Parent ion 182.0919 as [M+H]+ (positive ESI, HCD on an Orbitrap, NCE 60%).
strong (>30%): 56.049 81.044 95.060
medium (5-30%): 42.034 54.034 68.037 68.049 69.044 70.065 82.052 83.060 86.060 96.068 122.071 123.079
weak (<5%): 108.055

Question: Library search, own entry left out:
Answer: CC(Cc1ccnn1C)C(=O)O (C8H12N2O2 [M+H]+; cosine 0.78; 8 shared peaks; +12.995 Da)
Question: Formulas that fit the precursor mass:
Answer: C8H11N3O2 (-2.8 ppm)
Question: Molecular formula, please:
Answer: C8H11N3O2
Question: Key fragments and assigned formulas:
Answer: 95.060 C5H7N2+; 81.044 C4H5N2+; 56.049 C3H6N+
Question: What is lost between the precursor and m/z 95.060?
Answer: C3H5NO2
Question: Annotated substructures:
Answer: carboxylic acid, tertiary amine, imidazole
Question: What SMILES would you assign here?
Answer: O=C(O)CN1CCn2ccnc2C1
